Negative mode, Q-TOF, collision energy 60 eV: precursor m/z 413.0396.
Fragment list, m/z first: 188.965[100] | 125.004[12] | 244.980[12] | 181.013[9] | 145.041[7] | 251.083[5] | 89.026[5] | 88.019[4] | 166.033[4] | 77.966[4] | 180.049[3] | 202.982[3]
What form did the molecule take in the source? [M-H]-. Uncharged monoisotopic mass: 414.0475. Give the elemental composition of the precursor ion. C17H18ClN2O4S2-. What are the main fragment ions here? 244.980 C8H6ClN2O3S-; 77.966 NO2S-. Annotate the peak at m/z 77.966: NO2S-. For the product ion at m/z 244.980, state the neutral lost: C9H12OS. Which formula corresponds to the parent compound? C17H19ClN2O4S2. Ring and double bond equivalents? 9. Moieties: amide, sulfonamide, benzene ring, aryl chloride. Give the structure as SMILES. CC(c1ccc(S(C)=O)cc1)N(C)C(=O)c1ccc(S(N)(=O)=O)cc1Cl.
